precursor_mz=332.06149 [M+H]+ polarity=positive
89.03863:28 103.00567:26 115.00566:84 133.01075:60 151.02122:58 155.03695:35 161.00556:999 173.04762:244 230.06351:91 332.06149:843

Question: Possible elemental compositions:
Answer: C9H13F3N3O5P (-0.8 ppm), C22H6FN3 (-1.1 ppm), C16H14ClN3OS (-1.2 ppm), C9H14FNO11 (-2.6 ppm), C9H5F4N9O (-3.3 ppm); 42 CHNOPSFCl formulas within 5 ppm
Question: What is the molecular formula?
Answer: C16H14ClN3OS
Question: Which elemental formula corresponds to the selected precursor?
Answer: C16H15ClN3OS+
Question: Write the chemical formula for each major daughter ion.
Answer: 230.06351 C13H12NOS+, 161.00556 C9H5OS+, 115.00566 C4H4ClN2+
Question: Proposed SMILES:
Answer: O=C(c1cc2ccccc2s1)N1CC(Cn2cc(Cl)cn2)C1
Question: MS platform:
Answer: Orbitrap ID-X
Question: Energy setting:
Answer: merged NCE 20/45/60
